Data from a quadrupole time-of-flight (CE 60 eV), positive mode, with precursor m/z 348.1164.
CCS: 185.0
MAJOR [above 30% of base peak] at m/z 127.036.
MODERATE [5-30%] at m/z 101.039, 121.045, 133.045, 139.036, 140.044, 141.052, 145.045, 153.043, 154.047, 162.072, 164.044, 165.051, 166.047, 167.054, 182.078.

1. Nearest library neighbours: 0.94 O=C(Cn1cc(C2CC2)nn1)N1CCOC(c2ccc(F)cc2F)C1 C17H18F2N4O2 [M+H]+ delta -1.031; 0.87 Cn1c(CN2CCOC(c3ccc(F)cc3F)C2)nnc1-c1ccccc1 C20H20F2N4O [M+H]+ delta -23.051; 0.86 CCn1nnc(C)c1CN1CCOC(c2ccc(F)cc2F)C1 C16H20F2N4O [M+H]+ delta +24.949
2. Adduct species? [M+H]+
3. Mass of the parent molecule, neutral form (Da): 347.1081
4. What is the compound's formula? C17H15F2N3O3
5. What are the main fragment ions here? 182.078 C10H10F2N+, 166.047 C9H6F2N+, 164.044 C7H6N3O2+, 154.047 C8H6F2N+, 145.045 C10H6F+, 141.052 C8H7F2+, 140.044 C5H6N3O2+, 127.036 C7H5F2+
6. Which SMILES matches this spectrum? c1(C2CN(Cc3nnc(-c4ccco4)o3)CCO2)ccc(F)c(F)c1
